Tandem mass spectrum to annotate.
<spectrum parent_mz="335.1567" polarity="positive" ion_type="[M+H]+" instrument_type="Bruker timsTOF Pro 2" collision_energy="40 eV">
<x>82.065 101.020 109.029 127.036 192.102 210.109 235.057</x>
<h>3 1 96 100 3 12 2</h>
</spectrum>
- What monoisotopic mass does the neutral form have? 334.1493
- Which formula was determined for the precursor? C18H21F2N2O2+
- Propose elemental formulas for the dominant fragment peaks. 210.109 C12H14F2N+; 127.036 C7H5F2+; 109.029 C6H5O2+
- Propose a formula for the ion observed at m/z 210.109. C12H14F2N+
- Neutral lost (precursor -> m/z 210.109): C6H7NO2
- Based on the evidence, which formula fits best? C18H20F2N2O2
- DBE: 9
- What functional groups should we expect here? amide, tertiary amine, benzene ring, piperidine, furan, aryl fluoride
- Which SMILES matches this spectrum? Cc1occc1C(=O)NC1CCN(Cc2ccc(F)c(F)c2)CC1
